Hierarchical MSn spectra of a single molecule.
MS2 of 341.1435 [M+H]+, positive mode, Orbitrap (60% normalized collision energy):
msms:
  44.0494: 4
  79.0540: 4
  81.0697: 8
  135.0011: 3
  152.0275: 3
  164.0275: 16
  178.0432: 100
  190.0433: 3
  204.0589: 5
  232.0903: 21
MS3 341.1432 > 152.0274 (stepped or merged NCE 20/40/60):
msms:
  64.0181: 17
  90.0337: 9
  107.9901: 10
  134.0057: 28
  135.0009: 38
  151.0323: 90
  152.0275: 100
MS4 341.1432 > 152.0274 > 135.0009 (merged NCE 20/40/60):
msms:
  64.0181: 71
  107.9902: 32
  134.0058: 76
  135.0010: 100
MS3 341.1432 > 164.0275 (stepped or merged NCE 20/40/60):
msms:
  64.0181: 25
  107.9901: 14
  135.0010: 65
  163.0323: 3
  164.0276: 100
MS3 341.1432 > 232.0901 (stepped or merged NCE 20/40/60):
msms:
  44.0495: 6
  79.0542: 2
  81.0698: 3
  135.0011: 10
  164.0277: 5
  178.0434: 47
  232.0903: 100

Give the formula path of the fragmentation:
C18H21N4OS+ -(C12H15NO)-> C6H6N3S+ -(H3N)-> C6H3N2S+
C18H21N4OS+ -(C11H15NO)-> C7H6N3S+
C18H21N4OS+ -(C6H7NO)-> C12H14N3S+
Formula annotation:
C18H20N4OS
SMILES:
Cc1cccc(OCC2CCCN(c3ncnc4ccsc34)C2)n1
